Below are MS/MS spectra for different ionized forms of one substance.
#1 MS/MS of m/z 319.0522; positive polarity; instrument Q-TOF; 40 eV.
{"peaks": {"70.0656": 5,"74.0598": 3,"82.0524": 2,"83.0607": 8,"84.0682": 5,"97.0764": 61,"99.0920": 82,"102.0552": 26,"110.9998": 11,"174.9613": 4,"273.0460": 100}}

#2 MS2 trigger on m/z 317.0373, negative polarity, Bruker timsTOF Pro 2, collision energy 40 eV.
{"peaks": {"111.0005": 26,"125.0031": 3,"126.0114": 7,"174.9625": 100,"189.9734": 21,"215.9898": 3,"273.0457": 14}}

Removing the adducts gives 318.0449 from 319.0522 as [M+H]+; 318.0446 from 317.0373 as [M-H]-.
FORMULA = C12H15ClN2O4S
FRAGMENTS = from the [M+H]+ precursor, 273.0460 C11H14ClN2O2S+, 110.9998 C6H4Cl+, 102.0552 C4H8NO2+, 99.0920 C5H11N2+, 97.0764 C5H9N2+
NAME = 2-[4-(4-chlorobenzenesulfonyl)piperazin-1-yl]acetic acid
SMILES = O=C(O)CN1CCN(S(=O)(=O)c2ccc(Cl)cc2)CC1
